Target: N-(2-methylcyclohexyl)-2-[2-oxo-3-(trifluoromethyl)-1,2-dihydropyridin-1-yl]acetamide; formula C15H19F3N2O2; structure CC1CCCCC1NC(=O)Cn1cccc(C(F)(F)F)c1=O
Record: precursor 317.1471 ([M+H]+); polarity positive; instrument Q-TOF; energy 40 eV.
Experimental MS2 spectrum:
97.102 / 5, 146.022 / 16, 148.037 / 77, 176.033 / 100, 204.027 / 31
CCS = 172.8
